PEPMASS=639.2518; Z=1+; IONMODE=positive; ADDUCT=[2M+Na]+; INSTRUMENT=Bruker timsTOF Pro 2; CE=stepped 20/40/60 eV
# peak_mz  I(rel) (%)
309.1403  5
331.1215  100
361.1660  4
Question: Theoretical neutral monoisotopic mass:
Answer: 308.1307
Question: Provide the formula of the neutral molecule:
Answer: C14H20N4O2S
